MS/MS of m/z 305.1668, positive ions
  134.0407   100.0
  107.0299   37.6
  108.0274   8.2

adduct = [M+H]+
candidate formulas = C10H21FN8S (+0.4 ppm), C18H25O2P (+1.0 ppm), C8H23F2N6O2P (+2.3 ppm), C17H21FN2O2 (+2.7 ppm), C12H21F5N2O (+7.0 ppm); 23 CHNOPSFCl formulas within 10 ppm
formula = C17H21FN2O2
smiles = C(c1ccc(F)c(C#N)c1)N1CCOCC1C1CCCC1O
instrument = Bruker timsTOF Pro 2
collision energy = 60 eV
ccs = 173.2
